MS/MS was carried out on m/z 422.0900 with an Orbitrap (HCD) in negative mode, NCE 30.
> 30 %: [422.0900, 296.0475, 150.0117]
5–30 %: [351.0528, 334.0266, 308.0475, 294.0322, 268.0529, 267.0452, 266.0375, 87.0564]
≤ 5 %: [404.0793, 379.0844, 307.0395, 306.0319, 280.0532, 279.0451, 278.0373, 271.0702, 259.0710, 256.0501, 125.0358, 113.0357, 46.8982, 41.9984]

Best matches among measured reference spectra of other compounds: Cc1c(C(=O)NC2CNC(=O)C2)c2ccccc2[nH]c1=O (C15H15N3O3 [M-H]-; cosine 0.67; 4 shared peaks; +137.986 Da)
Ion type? [M-H]-
What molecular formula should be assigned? C22H18ClN3O4
Write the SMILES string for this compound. CN1CC(=O)N2C(Cc3cc4c(cc3C2c2c[nH]c3ccc(Cl)cc23)OCO4)C1=O
